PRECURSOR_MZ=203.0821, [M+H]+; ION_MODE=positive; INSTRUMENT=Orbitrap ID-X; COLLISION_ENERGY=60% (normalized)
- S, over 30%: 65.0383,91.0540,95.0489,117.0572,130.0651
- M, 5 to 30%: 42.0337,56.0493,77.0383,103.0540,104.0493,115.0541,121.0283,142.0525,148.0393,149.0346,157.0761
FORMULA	C11H10N2O2
SMILES	Cc1cnn(-c2ccc(C(=O)O)cc2)c1
NAME	4-(4-methyl-1H-pyrazol-1-yl)benzoic acid
